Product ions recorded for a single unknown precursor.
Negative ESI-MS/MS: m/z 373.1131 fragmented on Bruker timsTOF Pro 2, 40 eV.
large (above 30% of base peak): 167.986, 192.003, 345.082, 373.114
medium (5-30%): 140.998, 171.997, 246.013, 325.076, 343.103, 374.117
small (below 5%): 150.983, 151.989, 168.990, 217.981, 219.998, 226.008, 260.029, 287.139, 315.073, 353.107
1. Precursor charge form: [M-H]-
2. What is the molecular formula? C17H21ClF2N2O3
3. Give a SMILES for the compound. c1(OC(F)F)ccc(NC(=O)C2COCCN2CC2CCC2)cc1Cl
4. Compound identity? N-[3-chloro-4-(difluoromethoxy)phenyl]-4-(cyclobutylmethyl)morpholine-3-carboxamide
